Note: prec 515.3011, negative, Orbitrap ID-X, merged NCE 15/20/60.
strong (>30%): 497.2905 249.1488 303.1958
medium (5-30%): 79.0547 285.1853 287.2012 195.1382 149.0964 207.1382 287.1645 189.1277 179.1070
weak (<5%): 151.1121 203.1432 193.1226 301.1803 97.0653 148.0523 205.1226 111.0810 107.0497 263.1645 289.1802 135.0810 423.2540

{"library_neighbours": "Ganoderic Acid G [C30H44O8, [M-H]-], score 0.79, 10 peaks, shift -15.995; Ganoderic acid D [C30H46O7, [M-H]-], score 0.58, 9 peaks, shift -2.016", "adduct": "[M-H]-", "formula": "C30H44O7", "fragments": "497.2905 C30H41O6-, 303.1958 C19H27O3-, 285.1853 C19H25O2-, 249.1488 C15H21O3-, 79.0547 C6H7-", "np_class": "Terpenoids; Triterpenoids", "groups": "carboxylic acid; ketone; alcohol; steroid-type tetracycle", "smiles": "CC(CC(=O)CC(C)C1CC(=O)C2(C)C3=C(C(=O)CC12C)C1(C)CCC(O)C(C)(C)C1CC3O)C(=O)O", "name": "Ganoderic acid B", "main_family": "Ganodermataceae"}
